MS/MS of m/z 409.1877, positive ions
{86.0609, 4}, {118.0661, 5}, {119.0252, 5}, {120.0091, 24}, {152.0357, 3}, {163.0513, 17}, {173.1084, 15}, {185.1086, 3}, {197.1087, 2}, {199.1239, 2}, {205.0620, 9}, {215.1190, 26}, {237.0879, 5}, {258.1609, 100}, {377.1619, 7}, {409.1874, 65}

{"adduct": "[M+H]+", "candidate_formulas": "C22H24N4O4 (+1.6 ppm), C13H30ClFN4O7 (+4.2 ppm), C14H25FN6O7 (+8.7 ppm); 126 CHNOPSFCl formulas within 10 ppm", "formula": "C22H24N4O4", "fragments": "258.1609 C15H20N3O+, 215.1190 C13H15N2O+, 173.1084 C11H13N2+, 163.0513 C8H7N2O2+, 120.0091 C6H2NO2+", "smiles": "COC(=O)c1ccc(C(=O)N2CCOCC2c2c(C)nn(-c3ccccc3)c2C)[nH]1", "name": "methyl 5-[3-(3,5-dimethyl-1-phenyl-1H-pyrazol-4-yl)morpholine-4-carbonyl]-1H-pyrrole-2-carboxylate", "instrument": "Bruker timsTOF Pro 2", "collision_energy": "stepped 20/40/60 eV", "ccs": "204.9"}
